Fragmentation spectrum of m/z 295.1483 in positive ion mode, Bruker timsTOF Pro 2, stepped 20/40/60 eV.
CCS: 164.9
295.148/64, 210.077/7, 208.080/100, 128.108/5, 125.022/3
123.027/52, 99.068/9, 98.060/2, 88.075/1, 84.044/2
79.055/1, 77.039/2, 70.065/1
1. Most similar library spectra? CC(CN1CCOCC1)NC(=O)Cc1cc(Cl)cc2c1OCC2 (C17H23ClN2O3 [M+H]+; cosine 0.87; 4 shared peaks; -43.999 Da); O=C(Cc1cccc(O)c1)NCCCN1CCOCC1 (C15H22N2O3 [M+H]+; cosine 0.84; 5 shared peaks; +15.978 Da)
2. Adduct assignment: [M+H]+
3. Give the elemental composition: C15H22N2O2S
4. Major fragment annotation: 208.080 C11H14NOS+, 123.027 C7H7S+, 99.068 C5H9NO+
5. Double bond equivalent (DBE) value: 6
6. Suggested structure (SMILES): CC(CNC(=O)CSc1ccccc1)N1CCOCC1
7. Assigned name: N-[2-(morpholin-4-yl)propyl]-2-(phenylsulfanyl)acetamide
